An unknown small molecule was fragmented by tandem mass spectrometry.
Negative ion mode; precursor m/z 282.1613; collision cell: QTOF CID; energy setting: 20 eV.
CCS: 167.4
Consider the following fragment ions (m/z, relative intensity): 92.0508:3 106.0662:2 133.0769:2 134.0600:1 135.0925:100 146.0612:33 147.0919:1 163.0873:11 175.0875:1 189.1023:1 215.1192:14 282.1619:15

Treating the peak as [M-H]- leaves a neutral of 282.1613 + 1.0073 = 283.1686 Da.
With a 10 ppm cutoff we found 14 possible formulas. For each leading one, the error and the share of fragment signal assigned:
C17H21N3O +0.4 ppm, 99%
C7H19F2N9O +1.8 ppm, 97%
C14H22FN3O2 -3.6 ppm, 91%
Rather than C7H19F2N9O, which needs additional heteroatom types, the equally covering C17H21N3O is selected (+0.4 ppm, RDBE 9).
Annotated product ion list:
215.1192 C13H15N2O-, loss of C4H5N
163.0873 C9H11N2O-, loss of C8H9N
146.0612 C9H8NO-, loss of C8H12N2
135.0925 C8H11N2-, loss of C9H9NO
92.0508 C6H6N-, loss of C11H14N2O
Everything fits N-phenyl-3-[2-(1H-pyrrol-2-yl)pyrrolidin-1-yl]propanamide, C17H21N3O, SMILES O=C(CCN1CCCC1c1ccc[nH]1)Nc1ccccc1.
